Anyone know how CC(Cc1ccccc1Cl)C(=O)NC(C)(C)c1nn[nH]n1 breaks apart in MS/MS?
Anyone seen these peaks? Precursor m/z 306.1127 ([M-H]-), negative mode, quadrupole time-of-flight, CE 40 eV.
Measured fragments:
81.0451:89.1, 109.0514:100.0 = C4H5N4-, 110.0488:2.9, 126.0786:5.4 = C4H8N5-, 164.0018:2.2, 179.0268:4.2 = C10H8ClO-
